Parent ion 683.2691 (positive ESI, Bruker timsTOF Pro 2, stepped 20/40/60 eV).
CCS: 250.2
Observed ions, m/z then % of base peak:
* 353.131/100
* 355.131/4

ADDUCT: [2M+Na]+
FORMULA: C18H22N2O2S
PRECURSOR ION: C36H44N4NaO4S2+
